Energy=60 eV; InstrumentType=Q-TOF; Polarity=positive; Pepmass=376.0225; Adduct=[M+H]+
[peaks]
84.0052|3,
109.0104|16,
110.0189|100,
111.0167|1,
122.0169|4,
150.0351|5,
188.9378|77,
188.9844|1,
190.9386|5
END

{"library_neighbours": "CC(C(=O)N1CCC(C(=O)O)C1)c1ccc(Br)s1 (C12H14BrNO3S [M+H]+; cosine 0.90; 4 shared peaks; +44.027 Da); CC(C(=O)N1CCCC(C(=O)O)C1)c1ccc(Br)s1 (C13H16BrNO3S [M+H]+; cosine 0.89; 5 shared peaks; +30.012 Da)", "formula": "C14H18BrNO4S", "groups": "carboxylic acid, amide, thiophene, aryl bromide", "smiles": "CC(C(=O)N(CC(=O)O)C1CCOCC1)c1ccc(Br)s1"}
